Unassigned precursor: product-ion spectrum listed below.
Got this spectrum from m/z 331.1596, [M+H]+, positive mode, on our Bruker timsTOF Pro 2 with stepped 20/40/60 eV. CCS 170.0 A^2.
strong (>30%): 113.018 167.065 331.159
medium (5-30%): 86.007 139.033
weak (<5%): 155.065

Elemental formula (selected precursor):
C17H23N4OS+
For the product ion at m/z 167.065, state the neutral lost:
C9H12N2O
What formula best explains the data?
C17H22N4OS
IHD?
9
Canonical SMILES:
n1ccsc1N1CCC(Nc2ccc(CC(=O)NC)cc2)CC1
